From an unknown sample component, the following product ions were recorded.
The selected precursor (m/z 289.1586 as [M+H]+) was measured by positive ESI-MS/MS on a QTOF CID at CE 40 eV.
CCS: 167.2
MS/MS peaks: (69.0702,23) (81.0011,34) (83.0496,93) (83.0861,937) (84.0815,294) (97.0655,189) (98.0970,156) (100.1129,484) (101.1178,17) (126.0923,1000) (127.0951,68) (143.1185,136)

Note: [M+H]+ assumed; M = 289.1586 - 1.0073 = 288.1513 Da.
Accurate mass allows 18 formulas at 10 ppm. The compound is C13H24N2O3S (+1.9 ppm, 3 rings plus double bonds).
Can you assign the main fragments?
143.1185 C7H15N2O+, loss of C6H10O2S
126.0923 C7H12NO+, loss of C6H13NO2S
100.1129 C6H14N+, loss of C7H11NO3S
98.0970 C6H12N+, loss of C7H13NO3S
97.0655 C6H9O+, loss of C7H16N2O2S
84.0815 C5H10N+, loss of C8H15NO3S
83.0861 C6H11+, loss of C7H14N2O3S
83.0496 C5H7O+, loss of C8H18N2O2S
81.0011 CH5O2S+, loss of C12H20N2O
Bond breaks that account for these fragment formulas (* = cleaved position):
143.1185 *NC(=O)N1CCC(C)(C)C1
126.0923 *C(=O)N1CCC(C)(C)C1
100.1129 *N1CCC(C)(C)C1
98.0970 *N1CCC(C)(C)C1
Compound: CC1(C)CCN(C(=O)NCC2(CS(C)(=O)=O)CC2)C1; Formula: C13H24N2O3S
